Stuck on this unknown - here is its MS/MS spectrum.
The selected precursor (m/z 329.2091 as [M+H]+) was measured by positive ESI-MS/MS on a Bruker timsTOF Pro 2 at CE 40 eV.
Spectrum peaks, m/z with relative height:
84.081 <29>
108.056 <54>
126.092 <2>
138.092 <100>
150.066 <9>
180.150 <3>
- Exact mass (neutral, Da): 328.2012
- Proposed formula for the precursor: C17H25N6O+
- Key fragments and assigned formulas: 180.150 C10H18N3+, 150.066 C7H8N3O+, 138.092 C8H12NO+, 108.056 C5H6N3+, 84.081 C5H10N+
- Which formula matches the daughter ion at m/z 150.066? C7H8N3O+
- Which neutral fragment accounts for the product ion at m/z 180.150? C7H7N3O
- Candidate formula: C17H24N6O
- Total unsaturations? 9
- What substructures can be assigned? amide, aniline nitrogen, pyrrolidine, pyrazole, pyrimidine
- Give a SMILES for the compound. Cc1cc(C)n(CC2CCCN2C(=O)CCNc2ncccn2)n1
